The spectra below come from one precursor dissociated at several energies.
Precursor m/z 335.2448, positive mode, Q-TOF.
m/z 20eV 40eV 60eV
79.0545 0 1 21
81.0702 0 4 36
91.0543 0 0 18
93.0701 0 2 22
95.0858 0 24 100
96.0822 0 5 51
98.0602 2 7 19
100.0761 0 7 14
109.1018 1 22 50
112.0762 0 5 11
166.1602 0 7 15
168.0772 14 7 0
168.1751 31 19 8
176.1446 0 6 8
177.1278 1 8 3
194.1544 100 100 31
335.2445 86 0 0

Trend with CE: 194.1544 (C12H20NO+) dominant early, 95.0858 (C7H11+) dominant late.
{"adduct": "[M+H]+", "fragments": "194.1544 C12H20NO+, 168.1751 C11H22N+, 168.0772 C7H10N3O2+, 166.1602 C11H20N+, 112.0762 C6H10NO+, 109.1018 C8H13+, 100.0761 C5H10NO+, 98.0602 C5H8NO+", "formula": "C18H30N4O2", "smiles": "Cc1noc(CCCNC(=O)N2CCCC3(CCCCCC3)C2)n1"}
